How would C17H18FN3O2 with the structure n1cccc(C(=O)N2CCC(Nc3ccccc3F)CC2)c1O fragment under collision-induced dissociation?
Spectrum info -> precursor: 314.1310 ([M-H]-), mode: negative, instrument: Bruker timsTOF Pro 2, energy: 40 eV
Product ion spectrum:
-----
90.035 ; intensité 7 [C6H4N-]
94.030 ; intensité 8 [C5H4NO-]
110.042 ; intensité 100 [C6H5FN-]
116.050 ; intensité 5 [C8H6N-]
119.026 ; intensité 2 [C6H3N2O-]
122.025 ; intensité 2 [C6H4NO2-]
136.058 ; intensité 7 [C8H7FN-]
137.036 ; intensité 17 [C6H5N2O2-]
150.043 ; intensité 3 [C7H6N2O2-]
203.084 ; intensité 13 [C11H11N2O2-]
314.132 ; intensité 13 [C17H17FN3O2-]
-----
Ion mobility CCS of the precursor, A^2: 174.7
